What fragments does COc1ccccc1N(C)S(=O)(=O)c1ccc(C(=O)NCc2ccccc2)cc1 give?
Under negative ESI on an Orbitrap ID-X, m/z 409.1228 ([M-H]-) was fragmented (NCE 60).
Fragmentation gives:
over 30% | 209.0837,139.9931 [C6H4O2S-],63.9619 [O2S-]
5 to 30% | 201.0600,150.0191,136.0760 [C8H10NO-],122.0239
